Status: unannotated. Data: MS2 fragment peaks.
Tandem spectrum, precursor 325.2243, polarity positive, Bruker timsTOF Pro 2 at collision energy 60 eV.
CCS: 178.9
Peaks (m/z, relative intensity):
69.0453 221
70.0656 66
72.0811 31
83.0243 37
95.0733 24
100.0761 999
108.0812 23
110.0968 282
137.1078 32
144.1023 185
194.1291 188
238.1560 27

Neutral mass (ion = [M+H]+): 325.2243 - 1.0073 = 324.2170 Da.
10 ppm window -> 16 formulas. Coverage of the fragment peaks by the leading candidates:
C16H28N4O3 +2.7 ppm, 100%
C14H25FN8 -4.9 ppm, 90%
C9H25FN10O2 +7.5 ppm, 96%
Of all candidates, C16H28N4O3 explains the product ions best (+2.7 ppm, RDBE 5).
Diagnostic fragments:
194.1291 C10H16N3O+, loss of C6H13NO2
144.1023 C7H14NO2+, loss of C9H15N3O
110.0968 C7H12N+, loss of C9H17N3O3
100.0761 C5H10NO+, loss of C11H19N3O2; methylene-morpholinium
83.0243 C3H3N2O+, loss of C13H26N2O2
70.0656 C4H8N+, loss of C12H21N3O3
69.0453 C3H5N2+, loss of C13H24N2O3
Solution: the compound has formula C16H28N4O3 and SMILES c1(C2(C)CCN(CC(O)CN3CCOCC3)CC2)nc(C)no1.
